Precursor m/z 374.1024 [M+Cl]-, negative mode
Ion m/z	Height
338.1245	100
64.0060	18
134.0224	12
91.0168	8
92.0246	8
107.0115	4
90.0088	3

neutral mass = 339.1331
candidate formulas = C17H17N5O3 (-0.4 ppm), C11H22ClF4N3O2 (-2.0 ppm), C11H23Cl2N7O (-3.3 ppm), C16H21NO7 (+3.5 ppm); 23 CHNOPSFCl formulas within 5 ppm
formula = C17H17N5O3
smiles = CCOc1nccn2c(CNC(=O)c3ccc(C(C)=O)cc3)nnc12
instrument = Orbitrap ID-X
collision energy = stepped or merged NCE 15/20/60
